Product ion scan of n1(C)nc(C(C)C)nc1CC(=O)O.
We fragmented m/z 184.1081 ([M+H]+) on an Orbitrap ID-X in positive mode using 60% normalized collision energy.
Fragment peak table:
# Intense [>30%]
54.0336, 69.0444, 96.0804, 138.1022
# Moderate [5-30%]
41.0384, 42.0337, 43.0541, 56.0492, 68.0491, 70.0648, 97.0757, 122.0709, 123.0788, 124.0866
# Faint [<5%]
44.0493, 55.0540
